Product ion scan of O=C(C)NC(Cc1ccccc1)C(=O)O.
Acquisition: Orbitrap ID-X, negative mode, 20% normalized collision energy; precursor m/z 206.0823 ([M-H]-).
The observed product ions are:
# Major (30-100%)
164.0717,206.0819
# Moderate (5-30%)
58.0298,70.0298,91.0554,147.0453
# Minor (0-5%)
162.0925
